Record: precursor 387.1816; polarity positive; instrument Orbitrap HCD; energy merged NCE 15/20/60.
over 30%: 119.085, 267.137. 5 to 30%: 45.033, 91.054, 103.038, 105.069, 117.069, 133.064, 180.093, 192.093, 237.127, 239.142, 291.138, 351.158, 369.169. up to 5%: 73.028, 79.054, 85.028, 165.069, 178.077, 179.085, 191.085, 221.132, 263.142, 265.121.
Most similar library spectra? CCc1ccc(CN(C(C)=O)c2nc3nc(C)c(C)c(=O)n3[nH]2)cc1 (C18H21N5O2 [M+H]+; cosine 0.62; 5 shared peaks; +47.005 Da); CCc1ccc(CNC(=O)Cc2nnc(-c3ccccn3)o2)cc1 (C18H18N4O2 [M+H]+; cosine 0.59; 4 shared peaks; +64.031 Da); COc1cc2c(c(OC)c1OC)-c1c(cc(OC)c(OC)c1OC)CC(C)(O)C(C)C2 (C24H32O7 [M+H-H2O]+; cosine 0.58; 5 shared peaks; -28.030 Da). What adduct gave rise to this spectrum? [M+H]+. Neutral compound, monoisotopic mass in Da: 386.1729. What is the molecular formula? C22H26O6. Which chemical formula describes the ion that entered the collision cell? C22H27O6+. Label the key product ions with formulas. 351.158 C22H23O4+, 267.137 C18H19O2+, 133.064 C9H9O+, 119.085 C9H11+, 91.054 C7H7+. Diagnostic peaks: 91.054 = benzyl/tropylium. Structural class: Organoheterocyclic compounds > Isocoumarans. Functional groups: alcohol, benzene ring. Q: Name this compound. Tofogliflozin. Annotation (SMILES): CCc1ccc(Cc2ccc3c(c2)C2(OC3)OC(CO)C(O)C(O)C2O)cc1.
